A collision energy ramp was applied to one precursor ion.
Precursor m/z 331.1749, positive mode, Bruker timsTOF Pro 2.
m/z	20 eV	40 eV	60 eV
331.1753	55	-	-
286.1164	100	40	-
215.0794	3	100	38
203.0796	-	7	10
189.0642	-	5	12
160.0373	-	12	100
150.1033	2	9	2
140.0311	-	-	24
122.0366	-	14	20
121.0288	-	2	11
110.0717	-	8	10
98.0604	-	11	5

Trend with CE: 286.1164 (C13H15F3N3O+) dominant early, 160.0373 (C7H5F3N+) dominant late.
ADDUCT	[M+H]+
FRAGMENTS	286.1164 C13H15F3N3O+; 215.0794 C10H10F3N2+; 189.0642 C8H8F3N2+; 160.0373 C7H5F3N+; 140.0311 C7H4F2N+; 98.0604 C5H8NO+
FORMULA	C15H21F3N4O
SMILES	Cc1cc(C(F)(F)F)cc(N2CCN(CCN(C)C)C(=O)C2)n1
